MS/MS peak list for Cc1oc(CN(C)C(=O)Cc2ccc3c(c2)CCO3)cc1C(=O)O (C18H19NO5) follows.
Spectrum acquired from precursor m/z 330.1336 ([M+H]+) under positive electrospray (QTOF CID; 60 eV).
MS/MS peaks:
- Abundant (>30%): 121.0288
- Less abundant (5-30%): 79.0185 93.0342 133.0653 139.0394
- Low abundance (<5%): 65.0390 79.0548 105.0703
